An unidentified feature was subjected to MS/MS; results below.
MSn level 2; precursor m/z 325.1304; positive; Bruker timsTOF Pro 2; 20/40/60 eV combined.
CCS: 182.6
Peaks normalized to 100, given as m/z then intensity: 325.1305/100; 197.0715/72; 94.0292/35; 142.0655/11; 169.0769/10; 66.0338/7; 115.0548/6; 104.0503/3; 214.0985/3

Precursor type [M+H]+; M(neutral) = 325.1304 - 1.0073 = 324.1231 Da.
For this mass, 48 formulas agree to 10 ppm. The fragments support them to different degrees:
C17H16N4O3 +2.7 ppm, 100%
C11H17N8O2P +5.9 ppm, 100%
C10H13FN10O2 +7.5 ppm, 100%
C14H20N4O3S -7.7 ppm, 100%
Coverage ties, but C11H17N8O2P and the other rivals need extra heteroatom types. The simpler C17H16N4O3 is right (+2.7 ppm; RDBE 12).
Main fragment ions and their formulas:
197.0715 C12H9N2O+, loss of C5H8N2O2
169.0769 C11H9N2+, loss of C6H8N2O3
94.0292 C5H4NO+, loss of C12H13N3O2
66.0338 C4H4N+, loss of C13H13N3O3
Substructure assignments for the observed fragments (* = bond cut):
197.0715 *C(=O)c1cnc(-c2ccccc2)nc1C
169.0769 *c1cnc(-c2ccccc2)nc1C
The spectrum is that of N-(2,6-dioxopiperidin-3-yl)-4-methyl-2-phenylpyrimidine-5-carboxamide, C17H16N4O3, SMILES C1(=O)CCC(NC(=O)c2cnc(-c3ccccc3)nc2C)C(=O)N1.
Because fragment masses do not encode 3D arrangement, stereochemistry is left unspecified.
